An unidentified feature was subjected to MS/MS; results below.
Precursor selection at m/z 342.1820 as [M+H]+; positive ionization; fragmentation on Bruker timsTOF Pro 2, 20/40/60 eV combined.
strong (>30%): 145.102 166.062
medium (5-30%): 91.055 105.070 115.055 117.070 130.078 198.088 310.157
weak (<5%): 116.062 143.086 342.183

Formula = C19H23N3O3
Smiles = COCCn1nc(C(=O)NC2CCCCc3ccccc32)ccc1=O
